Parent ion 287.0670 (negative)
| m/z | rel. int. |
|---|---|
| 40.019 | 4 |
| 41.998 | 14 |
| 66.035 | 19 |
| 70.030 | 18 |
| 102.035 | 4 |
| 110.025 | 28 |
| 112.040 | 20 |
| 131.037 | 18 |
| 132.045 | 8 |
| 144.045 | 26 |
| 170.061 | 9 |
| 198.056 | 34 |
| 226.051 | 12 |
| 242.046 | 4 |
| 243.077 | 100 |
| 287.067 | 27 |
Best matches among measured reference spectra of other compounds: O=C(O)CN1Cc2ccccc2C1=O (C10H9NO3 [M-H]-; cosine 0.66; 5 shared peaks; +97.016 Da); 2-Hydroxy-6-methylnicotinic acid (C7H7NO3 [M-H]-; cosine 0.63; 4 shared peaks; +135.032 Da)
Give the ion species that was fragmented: [M-H]-
Monoisotopic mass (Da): 288.0746
Formula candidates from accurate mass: C14H12N2O5 (-1.2 ppm), C7H15ClF2N6S (+2.5 ppm), C14H18ClFOS (-2.8 ppm); 21 CHNOPSFCl formulas within 5 ppm
MolecularFormula: C14H12N2O5
Assign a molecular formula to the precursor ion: C14H11N2O5-
Q: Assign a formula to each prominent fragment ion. 243.077 C13H11N2O3-; 198.056 C12H8NO2-; 110.025 C5H4NO2-
Note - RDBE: 10
Putative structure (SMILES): OC(=O)c1ccc2c(c1)C(=O)N(C1CCC(=O)NC1=O)C2
MS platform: Orbitrap ID-X, MSn scans merged into one pseudo-MS2
CE: NCE 20/30/40/60 merged
